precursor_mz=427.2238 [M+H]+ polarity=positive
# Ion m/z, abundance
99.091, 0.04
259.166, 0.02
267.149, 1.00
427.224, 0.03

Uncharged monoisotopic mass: 426.2168
Which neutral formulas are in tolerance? C25H26N6O (-0.7 ppm), C17H28ClFN10 (-1.3 ppm), C13H29F2N10O2P (-3.6 ppm), C20H34F3O4P (+4.3 ppm), C24H31ClN4O (-5.0 ppm); 53 CHNOPSFCl formulas within 5 ppm
Which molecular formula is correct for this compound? C25H26N6O
Fragment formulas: 267.149 C17H19N2O+, 99.091 C5H11N2+
Putative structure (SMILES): Cc1ccc(-n2nnnc2CN2CCN(C(=O)Cc3cccc4ccccc34)CC2)cc1
Which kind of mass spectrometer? Orbitrap ID-X
Collision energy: 15% (normalized)
